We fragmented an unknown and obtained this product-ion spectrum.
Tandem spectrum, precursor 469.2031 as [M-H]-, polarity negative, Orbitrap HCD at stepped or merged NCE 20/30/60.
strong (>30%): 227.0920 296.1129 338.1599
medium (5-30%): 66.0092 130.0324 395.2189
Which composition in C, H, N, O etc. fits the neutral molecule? C23H30N6O3S. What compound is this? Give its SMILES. CCCn1c(=O)c2ccc(C(=O)NC3CCCC3)cc2n2c(SCC(=O)NC(C)C)nnc12.
